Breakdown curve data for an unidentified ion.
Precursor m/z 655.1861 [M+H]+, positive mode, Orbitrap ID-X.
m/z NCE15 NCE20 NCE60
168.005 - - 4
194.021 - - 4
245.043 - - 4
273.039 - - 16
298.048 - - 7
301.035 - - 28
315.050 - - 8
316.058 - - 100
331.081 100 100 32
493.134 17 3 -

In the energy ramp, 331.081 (C17H15O7+) starts as the base peak and 316.058 (C16H12O7+) ends as it.
Deduce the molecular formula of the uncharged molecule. C29H34O17
Any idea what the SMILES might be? c1(O)c(OC)cc2occ(-c3ccc(OC4OC(COC5OC(CO)C(O)C(O)C5O)C(O)C(O)C4O)c(O)c3)c(=O)c2c1OC
